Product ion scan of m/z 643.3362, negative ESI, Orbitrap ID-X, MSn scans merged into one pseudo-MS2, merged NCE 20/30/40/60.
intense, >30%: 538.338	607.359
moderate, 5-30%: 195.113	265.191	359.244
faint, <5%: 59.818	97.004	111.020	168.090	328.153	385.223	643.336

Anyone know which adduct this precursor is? [M+Cl]-. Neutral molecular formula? C33H48N6O5. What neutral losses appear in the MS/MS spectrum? ClH (hydrogen chloride) to 607.359. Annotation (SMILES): CCC(C)C(NC(=O)C(CC1CCCCC1)NC(=O)c1ccno1)C(=O)NCc1cccc(C(=O)N2CCC(CN)CC2)c1.
